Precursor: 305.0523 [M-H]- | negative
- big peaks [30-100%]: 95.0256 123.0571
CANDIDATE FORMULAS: C15H15ClN2OS (+0.7 ppm), C21H7FN2 (+0.8 ppm), C14H17Cl2FO2 (+2.0 ppm), C7H14Cl2F2N6O (+7.0 ppm), C8H18O10S (-8.1 ppm); 74 CHNOPSFCl formulas within 10 ppm
FORMULA: C15H15ClN2OS
SMILES: Cc1sc(NC(=O)C2CCC2)nc1-c1ccc(Cl)cc1
NAME: N-[4-(4-chlorophenyl)-5-methyl-1,3-thiazol-2-yl]cyclobutanecarboxamide
INSTRUMENT: Bruker timsTOF Pro 2
COLLISION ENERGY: 60 eV
CCS: 177.5
